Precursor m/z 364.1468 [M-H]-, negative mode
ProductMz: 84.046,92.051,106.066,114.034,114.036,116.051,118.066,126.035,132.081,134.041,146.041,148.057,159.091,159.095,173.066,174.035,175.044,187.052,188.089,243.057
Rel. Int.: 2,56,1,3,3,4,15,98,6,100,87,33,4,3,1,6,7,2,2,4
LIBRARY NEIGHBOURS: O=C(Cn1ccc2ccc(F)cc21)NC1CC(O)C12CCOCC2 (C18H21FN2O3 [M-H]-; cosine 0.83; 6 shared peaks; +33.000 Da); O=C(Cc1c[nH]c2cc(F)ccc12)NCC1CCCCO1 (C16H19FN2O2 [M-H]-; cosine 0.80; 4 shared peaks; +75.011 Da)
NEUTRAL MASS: 365.1540
FORMULA: C21H20FN3O2
PRECURSOR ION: C21H19FN3O2-
FRAGMENTS: 175.044 C10H6FNO-, 148.057 C9H7FN-, 146.041 C9H5FN-, 134.041 C8H5FN-, 132.081 C9H10N-, 126.035 C9H4N-, 118.066 C8H8N-, 92.051 C6H6N-
RDBE: 13
SMILES: O=C(Cc1c[nH]c2ccc(F)cc12)NC1CCCN(c2ccccc2)C1=O
INSTRUMENT: Bruker timsTOF Pro 2
COLLISION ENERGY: 60 eV
CCS: 182.0
